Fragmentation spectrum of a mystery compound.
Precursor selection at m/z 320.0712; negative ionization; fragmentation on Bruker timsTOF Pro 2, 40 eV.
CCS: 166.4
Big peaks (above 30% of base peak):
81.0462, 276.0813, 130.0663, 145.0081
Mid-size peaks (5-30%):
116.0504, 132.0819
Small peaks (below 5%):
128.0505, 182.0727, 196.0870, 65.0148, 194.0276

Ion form [M-H]-; neutral M computed as 320.0712 + 1.0073 = 321.0785.
formula_candidates=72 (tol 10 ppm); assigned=C14H15N3O4S; error=+0.5 ppm; rdbe=9
Interpreting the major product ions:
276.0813 C13H14N3O2S-, loss of carbon dioxide (CO2)
145.0081 C4H5N2O2S-, loss of C10H9NO2
130.0663 C9H8N-, loss of C5H6N2O4S
116.0504 C8H6N-, loss of C6H8N2O4S
81.0462 C4H5N2-, loss of C10H9NO4S
Fragment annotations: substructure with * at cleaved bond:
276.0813 *CC1CN(S(=O)(=O)c2ccn(C)n2)c2ccccc21
145.0081 *S(=O)(=O)c1ccn(C)n1
130.0663 *CC1CN(*)c2ccccc21
116.0504 *C1CN(*)c2ccccc21
Solution: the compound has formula C14H15N3O4S and SMILES Cn1ccc(S(=O)(=O)N2CC(CC(=O)O)c3ccccc32)n1.
